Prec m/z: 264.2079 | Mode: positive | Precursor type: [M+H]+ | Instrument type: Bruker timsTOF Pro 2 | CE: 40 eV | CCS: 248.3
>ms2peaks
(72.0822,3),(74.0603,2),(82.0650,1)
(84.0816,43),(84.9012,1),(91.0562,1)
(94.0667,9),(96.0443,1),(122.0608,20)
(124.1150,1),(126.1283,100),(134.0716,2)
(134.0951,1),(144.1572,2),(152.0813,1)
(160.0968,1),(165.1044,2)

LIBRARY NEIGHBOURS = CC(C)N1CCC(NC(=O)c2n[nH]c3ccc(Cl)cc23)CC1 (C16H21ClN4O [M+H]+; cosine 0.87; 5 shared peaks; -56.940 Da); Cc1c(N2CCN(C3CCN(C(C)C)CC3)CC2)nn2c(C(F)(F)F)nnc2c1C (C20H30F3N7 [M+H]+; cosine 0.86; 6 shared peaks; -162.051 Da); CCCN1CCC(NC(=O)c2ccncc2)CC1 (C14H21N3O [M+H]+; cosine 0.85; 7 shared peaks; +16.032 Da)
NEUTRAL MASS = 263.1998
FORMULA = C15H25N3O
PRECURSOR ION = C15H26N3O+
NAME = 6-methyl-2-({[1-(propan-2-yl)piperidin-4-yl]amino}methyl)pyridin-3-ol
SMILES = Cc1ccc(O)c(CNC2CCN(C(C)C)CC2)n1
